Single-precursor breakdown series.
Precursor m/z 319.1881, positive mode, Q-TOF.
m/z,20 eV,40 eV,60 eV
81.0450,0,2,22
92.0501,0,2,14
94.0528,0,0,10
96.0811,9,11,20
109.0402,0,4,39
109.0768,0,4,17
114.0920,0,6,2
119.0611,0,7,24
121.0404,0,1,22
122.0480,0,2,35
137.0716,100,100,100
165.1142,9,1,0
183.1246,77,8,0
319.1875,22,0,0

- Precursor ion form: [M+H]+
- Give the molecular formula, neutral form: C15H22N6O2
- Propose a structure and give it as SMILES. CC(C)c1[nH]ncc1C(=O)N1CCCC(O)(Cn2ccnn2)C1
